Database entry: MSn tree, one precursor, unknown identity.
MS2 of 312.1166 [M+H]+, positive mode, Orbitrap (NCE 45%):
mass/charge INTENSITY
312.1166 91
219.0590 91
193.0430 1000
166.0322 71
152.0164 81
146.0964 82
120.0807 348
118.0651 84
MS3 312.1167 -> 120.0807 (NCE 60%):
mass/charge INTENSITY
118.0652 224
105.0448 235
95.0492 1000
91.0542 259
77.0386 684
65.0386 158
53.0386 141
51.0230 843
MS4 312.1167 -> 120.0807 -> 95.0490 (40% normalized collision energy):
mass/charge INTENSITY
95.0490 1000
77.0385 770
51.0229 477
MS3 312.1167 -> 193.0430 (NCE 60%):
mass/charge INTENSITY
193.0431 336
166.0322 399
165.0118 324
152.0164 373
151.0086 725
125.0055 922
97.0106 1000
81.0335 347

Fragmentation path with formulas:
C17H18N3OS+ -(C9H8N2OS)-> C8H10N+
C17H18N3OS+ -(C8H9N)-> C9H9N2OS+
1. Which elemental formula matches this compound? C17H17N3OS
2. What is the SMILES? Oc1ccc2nc(N3CCN(c4ccccc4)CC3)sc2c1
